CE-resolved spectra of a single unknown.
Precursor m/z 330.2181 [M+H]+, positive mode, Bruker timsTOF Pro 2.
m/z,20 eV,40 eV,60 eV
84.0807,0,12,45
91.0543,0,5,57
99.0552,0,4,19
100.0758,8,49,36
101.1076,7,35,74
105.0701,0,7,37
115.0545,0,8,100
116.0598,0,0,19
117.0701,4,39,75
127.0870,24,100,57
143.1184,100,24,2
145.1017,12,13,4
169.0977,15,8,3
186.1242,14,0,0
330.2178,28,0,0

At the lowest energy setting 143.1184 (C7H15N2O+) is the base peak; at the highest, 115.0545 (C9H7+) is.
Q: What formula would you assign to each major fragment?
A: 186.1242 C8H16N3O2+; 169.0977 C8H13N2O2+; 145.1017 C11H13+; 143.1184 C7H15N2O+; 127.0870 C6H11N2O+; 117.0701 C9H9+; 115.0545 C9H7+; 105.0701 C8H9+
Q: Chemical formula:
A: C19H27N3O2
Q: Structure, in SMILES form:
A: CC(=O)N1CCCN(C(=O)NCC2(c3ccccc3C)CC2)CC1
